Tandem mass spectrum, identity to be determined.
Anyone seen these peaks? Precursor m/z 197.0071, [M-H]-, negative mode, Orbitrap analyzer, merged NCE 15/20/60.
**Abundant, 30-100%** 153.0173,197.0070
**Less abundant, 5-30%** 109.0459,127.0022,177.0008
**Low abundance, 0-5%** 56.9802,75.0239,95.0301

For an [M-H]- ion, the uncharged species has mass 197.0071 + 1.0073 = 198.0144 Da.
There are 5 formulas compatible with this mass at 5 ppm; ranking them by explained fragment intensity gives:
C9H7FO2S -3.5 ppm, 83%
C4H8ClFN4S +0.8 ppm, 4%
C12H6OS +2.2 ppm, 4%
C6H5F3O4 +1.9 ppm, 2%
C7HF3N4 -4.8 ppm, 0%
Under C9H7FO2S, m/z 153.0173 reads as C8H6FS-; under C12H6OS it has no valid formula.
The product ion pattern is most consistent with C9H7FO2S (mass error -3.5 ppm, RDBE 6).
Top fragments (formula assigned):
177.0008 C9H5O2S-, loss of hydrogen fluoride (FH)
153.0173 C8H6FS-, loss of carbon dioxide (CO2)
127.0022 C6H4FS-, loss of C3H2O2
109.0459 C7H6F-, loss of C2O2S
56.9802 C2HS-, loss of C7H5FO2
Confirmed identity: 4-fluoro-2,3-dihydro-1-benzothiophene-2-carboxylic acid, C9H7FO2S, O=C(O)C1Cc2c(F)cccc2S1
